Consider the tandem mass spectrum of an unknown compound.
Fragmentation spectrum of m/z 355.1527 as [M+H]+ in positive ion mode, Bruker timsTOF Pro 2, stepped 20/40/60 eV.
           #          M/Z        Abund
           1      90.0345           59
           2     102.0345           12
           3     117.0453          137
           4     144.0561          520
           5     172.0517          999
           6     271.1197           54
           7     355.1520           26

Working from [M+H]+: M = 355.1527 - 1.0073 = 354.1454 Da.
At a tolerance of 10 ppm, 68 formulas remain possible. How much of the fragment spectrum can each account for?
C14H19FN6O4 +0.7 ppm, 100%
C17H18N6O3 +3.9 ppm, 100%
C15H20F2N6S +4.5 ppm, 100%
Coverage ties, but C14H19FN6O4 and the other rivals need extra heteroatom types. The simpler C17H18N6O3 is right (+3.9 ppm; RDBE 12).
Here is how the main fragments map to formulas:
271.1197 C14H15N4O2+, loss of C3H4N2O
172.0517 C9H6N3O+, loss of C8H13N3O2
144.0561 C8H6N3+, loss of C9H13N3O3
90.0345 C6H4N+, loss of C11H15N5O3
Substructures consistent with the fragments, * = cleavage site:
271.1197 *C1C(C)OCCN1C(=O)c1cccc(-c2ncn[nH]2)c1
172.0517 *C(=O)c1cccc(-c2ncn[nH]2)c1
144.0561 *c1cccc(-c2ncn[nH]2)c1
The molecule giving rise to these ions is Cc1noc(C2C(C)OCCN2C(=O)c2cccc(-c3ncn[nH]3)c2)n1 (C17H18N6O3).
